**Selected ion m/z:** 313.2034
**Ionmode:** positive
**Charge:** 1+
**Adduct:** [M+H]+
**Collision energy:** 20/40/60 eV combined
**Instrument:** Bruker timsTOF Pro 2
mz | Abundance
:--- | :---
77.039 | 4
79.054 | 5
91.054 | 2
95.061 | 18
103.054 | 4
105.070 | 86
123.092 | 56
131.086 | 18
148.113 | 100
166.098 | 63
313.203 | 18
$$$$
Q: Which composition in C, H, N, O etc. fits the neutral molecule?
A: C18H24N4O
Q: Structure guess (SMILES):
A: Cc1cc(CC(C)NC(=O)N2CCCc3ccccc3C2)n[nH]1
Q: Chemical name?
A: N-[1-(5-methyl-1H-pyrazol-3-yl)propan-2-yl]-2,3,4,5-tetrahydro-1H-2-benzazepine-2-carboxamide
